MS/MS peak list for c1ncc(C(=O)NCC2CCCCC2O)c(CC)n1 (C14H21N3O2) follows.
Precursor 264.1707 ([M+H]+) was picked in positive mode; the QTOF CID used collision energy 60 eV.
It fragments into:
strong (>30%): 80.050 135.056 108.045 107.061
medium (5-30%): 95.086 94.053 79.030 93.070
weak (<5%): 106.053 91.055 78.034 77.040 81.034 92.037 82.065 105.045
